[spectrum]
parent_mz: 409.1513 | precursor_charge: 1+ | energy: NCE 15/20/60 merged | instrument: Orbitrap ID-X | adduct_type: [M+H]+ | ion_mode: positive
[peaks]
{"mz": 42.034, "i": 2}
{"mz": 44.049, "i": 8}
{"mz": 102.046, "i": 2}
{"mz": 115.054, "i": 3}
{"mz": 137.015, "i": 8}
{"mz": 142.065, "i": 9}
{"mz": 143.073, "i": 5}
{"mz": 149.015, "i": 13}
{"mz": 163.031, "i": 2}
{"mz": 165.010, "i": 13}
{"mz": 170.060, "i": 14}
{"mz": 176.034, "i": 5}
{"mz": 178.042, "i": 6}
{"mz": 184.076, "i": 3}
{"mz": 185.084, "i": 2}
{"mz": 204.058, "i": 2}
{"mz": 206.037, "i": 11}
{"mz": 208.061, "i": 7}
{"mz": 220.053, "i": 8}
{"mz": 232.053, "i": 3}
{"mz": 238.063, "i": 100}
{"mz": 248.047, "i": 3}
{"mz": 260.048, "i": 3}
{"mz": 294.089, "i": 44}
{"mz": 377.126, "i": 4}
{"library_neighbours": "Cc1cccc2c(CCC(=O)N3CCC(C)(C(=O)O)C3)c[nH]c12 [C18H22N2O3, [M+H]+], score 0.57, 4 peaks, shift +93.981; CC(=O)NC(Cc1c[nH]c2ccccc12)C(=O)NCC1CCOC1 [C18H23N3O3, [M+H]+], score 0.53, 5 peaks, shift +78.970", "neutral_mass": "408.1452", "formula": "C20H25ClN2O5", "precursor_ion": "C20H26ClN2O5+", "fragments": "294.089 C15H17ClNO3+; 238.063 C12H13ClNO2+; 206.037 C11H9ClNO+; 170.060 C11H8NO+; 142.065 C10H8N+"}
